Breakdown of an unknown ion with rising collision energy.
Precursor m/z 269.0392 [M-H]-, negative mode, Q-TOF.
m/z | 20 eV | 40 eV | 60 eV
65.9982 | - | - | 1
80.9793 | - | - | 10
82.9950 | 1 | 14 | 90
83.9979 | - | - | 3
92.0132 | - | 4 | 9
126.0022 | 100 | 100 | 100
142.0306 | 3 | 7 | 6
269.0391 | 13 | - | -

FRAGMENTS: 126.0022 C5H4NOS-, 82.9950 C4H3S-, 80.9793 C4HS-
FORMULA: C14H10N2O2S
SMILES: C#Cc1cccc(NC(=O)c2ccc(C(N)=O)s2)c1
